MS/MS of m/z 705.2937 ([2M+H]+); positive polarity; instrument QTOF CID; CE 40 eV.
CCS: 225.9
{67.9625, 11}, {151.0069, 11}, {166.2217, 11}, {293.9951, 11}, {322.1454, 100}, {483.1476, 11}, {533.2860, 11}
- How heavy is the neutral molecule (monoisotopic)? 352.1423
- What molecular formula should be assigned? C20H20N2O4
- Peak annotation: 322.1454 C20H20NO3+
- Identify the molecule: 2-[(2-oxo-2,3,4,5-tetrahydro-1H-1-benzazepin-7-yl)formamido]-2-phenylpropanoic acid
- Proposed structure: c1(C(C)(NC(=O)c2ccc3c(c2)CCCC(=O)N3)C(=O)O)ccccc1
